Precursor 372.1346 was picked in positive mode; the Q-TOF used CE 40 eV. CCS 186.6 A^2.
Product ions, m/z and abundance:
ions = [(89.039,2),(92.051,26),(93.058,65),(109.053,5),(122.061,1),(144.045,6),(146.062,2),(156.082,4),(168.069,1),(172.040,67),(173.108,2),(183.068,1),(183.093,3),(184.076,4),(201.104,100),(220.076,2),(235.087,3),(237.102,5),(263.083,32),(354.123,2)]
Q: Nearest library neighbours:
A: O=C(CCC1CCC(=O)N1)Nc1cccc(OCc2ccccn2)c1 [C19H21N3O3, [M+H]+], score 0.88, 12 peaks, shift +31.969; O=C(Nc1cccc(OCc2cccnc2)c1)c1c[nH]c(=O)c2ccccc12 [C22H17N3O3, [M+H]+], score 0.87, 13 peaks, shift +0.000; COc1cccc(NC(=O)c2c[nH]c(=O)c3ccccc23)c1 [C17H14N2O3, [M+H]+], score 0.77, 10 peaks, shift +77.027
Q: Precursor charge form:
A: [M+H]+
Q: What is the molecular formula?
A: C22H17N3O3
Q: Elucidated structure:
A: c1[nH]c(=O)c2ccccc2c1C(=O)Nc1cccc(OCc2ccccn2)c1
